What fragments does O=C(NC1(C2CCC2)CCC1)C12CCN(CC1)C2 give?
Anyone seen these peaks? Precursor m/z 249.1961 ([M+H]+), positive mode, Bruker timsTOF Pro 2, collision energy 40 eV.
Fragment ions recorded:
m/z 249.1973 | 37 / 221.1656 | 7 / 141.1030 | 100 / 138.1283 | 4 / 124.0762 | 10 / 112.0764 | 16 / 109.1019 | 9 / 98.0970 | 2 / 96.0813 | 36 / 95.0496 | 2 / 94.0657 | 3 / 84.0812 | 6 / 82.0654 | 4 / 81.0702 | 6 / 81.0577 | 2 / 79.0547 | 7 / 77.0386 | 2 / 67.0548 | 3
Collision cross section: 168.4
